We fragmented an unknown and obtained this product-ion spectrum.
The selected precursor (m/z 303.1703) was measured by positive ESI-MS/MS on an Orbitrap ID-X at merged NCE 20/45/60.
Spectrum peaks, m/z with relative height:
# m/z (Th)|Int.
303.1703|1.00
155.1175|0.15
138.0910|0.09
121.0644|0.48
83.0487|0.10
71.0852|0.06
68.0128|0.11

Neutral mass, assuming [M+H]+: 303.1703 - 1.0073 = 302.1630 Da.
A 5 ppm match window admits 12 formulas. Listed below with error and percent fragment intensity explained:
C17H22N2O3 -0.1 ppm, 100%
C10H22N8OS -2.3 ppm, 100%
C12H23ClN6O +2.8 ppm, 100%
C11H23N6O2P +3.4 ppm, 100%
C14H23FN2O4 -3.8 ppm, 100%
Tie-break: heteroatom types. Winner C17H22N2O3 (-0.1 ppm, RDBE 8); runner-up C10H22N8OS needs more element kinds.
Interpretation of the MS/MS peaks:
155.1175 C8H15N2O+, loss of C9H8O2
138.0910 C8H12NO+, loss of C9H11NO2
121.0644 C8H9O+, loss of C9H14N2O2; methoxybenzyl
83.0487 C5H7O+, loss of C12H16N2O2
71.0852 C5H11+, loss of C12H12N2O3
68.0128 C3H2NO+, loss of C14H21NO2
Bond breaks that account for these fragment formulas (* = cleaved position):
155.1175 *NNC1=CC(=O)CC(C)(C)C1
138.0910 *NC1=CC(=O)CC(C)(C)C1
121.0644 *Cc1ccc(OC)cc1
83.0487 *C(=O)CC(*)(C)C
The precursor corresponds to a C17H22N2O3 species with structure COc1ccc(CC(=O)NNC2=CC(=O)CC(C)(C)C2)cc1.
